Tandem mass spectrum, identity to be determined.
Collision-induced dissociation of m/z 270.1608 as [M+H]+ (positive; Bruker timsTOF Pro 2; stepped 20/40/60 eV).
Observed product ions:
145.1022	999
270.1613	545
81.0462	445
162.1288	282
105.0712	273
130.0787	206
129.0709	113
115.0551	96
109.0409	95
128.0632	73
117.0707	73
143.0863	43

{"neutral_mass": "269.1528", "fragments": "162.1288 C11H16N+, 145.1022 C11H13+, 81.0462 C4H5N2+", "formula": "C16H19N3O", "smiles": "Cc1cccc(CC2CN(C(=O)Cc3ccn[nH]3)C2)c1", "name": "1-{3-[(3-methylphenyl)methyl]azetidin-1-yl}-2-(1H-pyrazol-5-yl)ethan-1-one"}
